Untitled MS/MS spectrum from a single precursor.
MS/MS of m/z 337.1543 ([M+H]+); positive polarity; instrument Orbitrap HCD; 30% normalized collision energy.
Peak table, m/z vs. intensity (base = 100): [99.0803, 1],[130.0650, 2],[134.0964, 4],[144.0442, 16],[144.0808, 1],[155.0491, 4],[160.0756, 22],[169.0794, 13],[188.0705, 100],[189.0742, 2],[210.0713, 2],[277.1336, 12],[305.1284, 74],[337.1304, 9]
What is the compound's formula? C20H20N2O3. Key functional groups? ester, amide, methoxy, benzene ring, indole. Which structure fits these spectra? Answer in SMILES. C(=O)(Cn1cc(C(=O)OC)c2ccccc21)Nc1cccc(C)c1C.
